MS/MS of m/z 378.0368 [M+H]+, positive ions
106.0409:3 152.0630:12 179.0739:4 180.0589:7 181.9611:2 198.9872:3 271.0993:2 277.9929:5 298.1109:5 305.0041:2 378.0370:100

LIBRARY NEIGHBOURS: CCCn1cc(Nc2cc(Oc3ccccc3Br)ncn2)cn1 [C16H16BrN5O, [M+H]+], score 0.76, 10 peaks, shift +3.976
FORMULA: C15H13BrFN5O
GROUPS: benzene ring, pyrazole, pyrimidine, aryl bromide
SMILES: FCCn1cc(Nc2cc(Oc3ccccc3Br)ncn2)cn1
NAME: 6-(2-bromophenoxy)-N-[1-(2-fluoroethyl)-1H-pyrazol-4-yl]pyrimidin-4-amine
INSTRUMENT: Bruker timsTOF Pro 2
COLLISION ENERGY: stepped 20/40/60 eV
CCS: 171.5
